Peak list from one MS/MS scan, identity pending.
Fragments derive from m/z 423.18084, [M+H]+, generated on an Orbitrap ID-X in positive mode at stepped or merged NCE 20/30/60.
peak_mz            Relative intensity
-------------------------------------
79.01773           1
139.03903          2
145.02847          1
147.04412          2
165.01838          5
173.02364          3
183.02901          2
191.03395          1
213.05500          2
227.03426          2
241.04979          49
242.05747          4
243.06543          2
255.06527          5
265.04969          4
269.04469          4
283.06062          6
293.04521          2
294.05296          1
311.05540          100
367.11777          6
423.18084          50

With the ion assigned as [M+H]+, the free molecule has mass 423.18084 - 1.0073 = 422.1736.
At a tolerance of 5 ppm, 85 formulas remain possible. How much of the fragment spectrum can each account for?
C18H26N6O4S -0.1 ppm, 96%
C25H26O6 +1.5 ppm, 100%
C23H28F2O3S +2.0 ppm, 100%
Coverage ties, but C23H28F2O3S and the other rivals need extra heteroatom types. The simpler C25H26O6 is right (+1.5 ppm; RDBE 13).
Fragment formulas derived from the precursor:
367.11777 C21H19O6+, loss of butene (C4H8)
311.05540 C17H11O6+, loss of C8H16
283.06062 C16H11O5+, loss of C9H16O
269.04469 C15H9O5+, loss of C10H18O
265.04969 C16H9O4+, loss of C9H18O2
255.06527 C15H11O4+, loss of C10H16O2
242.05747 C14H10O4+, loss of C11H17O2
241.04979 C14H9O4+, loss of C11H18O2
Anyone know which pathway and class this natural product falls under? Shikimates and Phenylpropanoids; Flavonoids
We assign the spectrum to Mulberrin, formula C25H26O6, SMILES C(C=C(C)C)c1c(-c2ccc(O)cc2O)oc2c(CC=C(C)C)c(O)cc(O)c2c1=O.
